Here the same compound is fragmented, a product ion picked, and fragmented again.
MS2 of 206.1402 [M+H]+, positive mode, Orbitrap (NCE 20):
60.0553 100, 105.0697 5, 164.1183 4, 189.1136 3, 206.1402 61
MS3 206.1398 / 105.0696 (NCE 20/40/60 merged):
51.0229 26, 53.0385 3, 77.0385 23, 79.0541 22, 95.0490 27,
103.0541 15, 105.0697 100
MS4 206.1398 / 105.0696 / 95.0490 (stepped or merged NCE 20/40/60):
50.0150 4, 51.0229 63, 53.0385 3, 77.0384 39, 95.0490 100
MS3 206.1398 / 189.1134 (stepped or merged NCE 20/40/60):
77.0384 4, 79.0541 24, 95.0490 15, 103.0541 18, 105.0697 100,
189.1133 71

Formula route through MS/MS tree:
C10H16N5+, minus C2H7N5 gives C8H9+
C10H16N5+, minus H3N gives C10H13N4+
- Formula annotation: C10H15N5
- Which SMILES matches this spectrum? NC(N)=NC(N)=NCCc1ccccc1
- Proposed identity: Phenformin
